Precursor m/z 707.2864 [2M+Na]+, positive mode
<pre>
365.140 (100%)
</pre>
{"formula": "C18H19FN4O2", "precursor_ion": "C36H38F2N8NaO4+", "instrument": "Bruker timsTOF Pro 2", "collision_energy": "60 eV", "ccs": "252.4"}
